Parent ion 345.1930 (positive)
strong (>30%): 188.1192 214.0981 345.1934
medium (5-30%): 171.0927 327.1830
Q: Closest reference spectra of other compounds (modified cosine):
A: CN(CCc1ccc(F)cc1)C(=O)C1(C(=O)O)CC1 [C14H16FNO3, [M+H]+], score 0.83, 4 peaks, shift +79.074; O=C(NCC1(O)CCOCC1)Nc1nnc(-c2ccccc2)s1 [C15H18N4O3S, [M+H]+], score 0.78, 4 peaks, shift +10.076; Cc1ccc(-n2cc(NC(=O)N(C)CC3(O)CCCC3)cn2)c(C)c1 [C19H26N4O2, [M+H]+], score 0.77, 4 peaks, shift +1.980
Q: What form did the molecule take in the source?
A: [M+H]+
Q: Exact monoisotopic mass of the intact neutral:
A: 344.1848
Q: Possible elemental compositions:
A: C13H27F3N4OS (-0.1 ppm), C18H24N4O3 (+2.6 ppm), C14H29FO8 (+3.1 ppm), C16H21FN8 (-4.6 ppm), C14H28F3N2O2P (+4.9 ppm); 42 CHNOPSFCl formulas within 10 ppm
Q: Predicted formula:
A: C18H24N4O3
Q: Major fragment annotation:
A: 327.1830 C18H23N4O2+; 214.0981 C12H12N3O+; 188.1192 C11H14N3+; 171.0927 C11H11N2+
Q: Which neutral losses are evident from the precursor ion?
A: H2O (water) to 327.1830
Q: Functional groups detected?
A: alcohol, urea, benzene ring, imidazole
Q: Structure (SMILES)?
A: O=C(NCc1nc2ccccc2n1C1CC1)NCC1(O)CCOCC1
Q: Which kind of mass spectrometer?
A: Bruker timsTOF Pro 2
Q: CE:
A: 20 eV
Q: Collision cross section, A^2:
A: 187.3
